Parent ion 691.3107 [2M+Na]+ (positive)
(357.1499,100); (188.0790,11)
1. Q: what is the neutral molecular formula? C17H20F2N4O
2. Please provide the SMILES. Cc1cnn(CCCNC(=O)N2CCc3c(F)cc(F)cc3C2)c1
3. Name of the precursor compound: 5,7-difluoro-N-[3-(4-methyl-1H-pyrazol-1-yl)propyl]-1,2,3,4-tetrahydroisoquinoline-2-carboxamide
4. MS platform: Bruker timsTOF Pro 2
5. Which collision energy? 60 eV
6. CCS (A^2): 249.5
